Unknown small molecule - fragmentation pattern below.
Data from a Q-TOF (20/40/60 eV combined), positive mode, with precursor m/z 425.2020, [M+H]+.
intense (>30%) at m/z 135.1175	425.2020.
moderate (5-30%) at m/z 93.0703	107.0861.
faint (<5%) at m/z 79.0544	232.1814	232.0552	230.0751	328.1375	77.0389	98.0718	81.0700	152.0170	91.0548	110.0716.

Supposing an [M+H]+ ion, M works out to 425.2020 - 1.0073 = 424.1947 Da.
A 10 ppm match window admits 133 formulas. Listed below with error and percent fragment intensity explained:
C16H28N10S2 +1.7 ppm, 100%
C19H28N4O7 -2.5 ppm, 100%
C21H22F2N8 +2.8 ppm, 100%
C23H28N4O2S +3.4 ppm, 100%
Explained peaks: C23H28N4O2S ties C16H28N10S2. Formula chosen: C23H28N4O2S (+3.4 ppm, RDBE 12).
Fragment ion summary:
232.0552 C11H10N3OS+, loss of C12H19NO
230.0751 C12H12N3S+, loss of C11H17NO2
135.1175 C10H15+, loss of C13H14N4O2S
107.0861 C8H11+, loss of C15H18N4O2S
93.0703 C7H9+, loss of C16H20N4O2S
79.0544 C6H7+, loss of C17H22N4O2S
Structure: C1C2CC3CC1CC(NC(=O)CSc1ccccc1C(=O)Nc1ccn(C)n1)(C2)C3 (C23H28N4O2S).
